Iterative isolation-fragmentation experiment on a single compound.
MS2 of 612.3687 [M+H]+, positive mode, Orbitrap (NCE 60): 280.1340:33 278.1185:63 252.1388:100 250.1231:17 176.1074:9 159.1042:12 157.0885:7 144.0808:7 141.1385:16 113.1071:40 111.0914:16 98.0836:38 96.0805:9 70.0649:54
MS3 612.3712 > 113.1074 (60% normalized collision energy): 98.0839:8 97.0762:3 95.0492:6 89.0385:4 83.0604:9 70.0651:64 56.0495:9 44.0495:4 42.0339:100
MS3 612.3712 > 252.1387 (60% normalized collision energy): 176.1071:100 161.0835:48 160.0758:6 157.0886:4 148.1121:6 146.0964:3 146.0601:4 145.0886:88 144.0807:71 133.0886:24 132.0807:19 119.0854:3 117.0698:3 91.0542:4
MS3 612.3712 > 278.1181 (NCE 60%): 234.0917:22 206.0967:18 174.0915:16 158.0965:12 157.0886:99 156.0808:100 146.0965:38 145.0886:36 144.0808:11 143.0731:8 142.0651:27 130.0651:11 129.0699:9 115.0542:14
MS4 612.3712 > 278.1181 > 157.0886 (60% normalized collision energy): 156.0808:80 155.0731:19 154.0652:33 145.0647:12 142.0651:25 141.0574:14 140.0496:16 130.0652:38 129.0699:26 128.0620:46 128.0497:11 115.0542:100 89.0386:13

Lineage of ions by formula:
C37H47FN5O2+ -(C31H34FN3O2)-> C6H13N2+
C37H47FN5O2+ -(C20H29FN4O)-> C17H18NO+
C37H47FN5O2+ -(C19H31FN4)-> C18H16NO2+ -(C7H5O2)-> C11H11N+
{"formula": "C37H46FN5O2", "smiles": "Cc1c(C)n(CCCN2CCN(C)CC2)c2ccc(Oc3cccc(C(=O)N4CCN(CCc5ccc(F)cc5)CC4)c3)cc12"}
